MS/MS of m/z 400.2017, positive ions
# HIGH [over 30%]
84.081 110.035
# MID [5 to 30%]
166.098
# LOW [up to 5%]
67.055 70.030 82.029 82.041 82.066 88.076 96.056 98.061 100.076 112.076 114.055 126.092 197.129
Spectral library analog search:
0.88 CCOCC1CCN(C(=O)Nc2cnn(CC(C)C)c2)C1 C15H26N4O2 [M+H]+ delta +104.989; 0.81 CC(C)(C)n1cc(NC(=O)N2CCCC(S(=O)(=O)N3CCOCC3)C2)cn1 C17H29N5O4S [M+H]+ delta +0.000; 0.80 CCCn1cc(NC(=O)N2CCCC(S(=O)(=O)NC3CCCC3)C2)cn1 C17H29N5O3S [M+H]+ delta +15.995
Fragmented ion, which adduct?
[M+H]+
Neutral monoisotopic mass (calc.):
399.1940
Formula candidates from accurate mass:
C22H29ClF3N (+0.9 ppm), C17H29N5O4S (+1.0 ppm), C18H30FN5S2 (+4.4 ppm), C17H32ClF2N3OS (+5.4 ppm); 79 CHNOPSFCl formulas within 10 ppm
Assigned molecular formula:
C17H29N5O4S
Parent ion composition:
C17H30N5O4S+
Major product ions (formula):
166.098 C8H12N3O+, 110.035 C4H4N3O+, 84.081 C5H10N+, 82.041 C3H4N3+
Which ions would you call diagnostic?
84.081 = tetrahydropyridinium (piperidine type)
Which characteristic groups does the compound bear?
sulfonamide, urea, piperidine, morpholine, pyrazole
Best-matching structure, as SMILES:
C1CCC(S(=O)(=O)N2CCOCC2)CN1C(=O)Nc1cnn(CC(C)C)c1
MS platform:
Bruker timsTOF Pro 2
Collision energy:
60 eV
CCS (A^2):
197.9
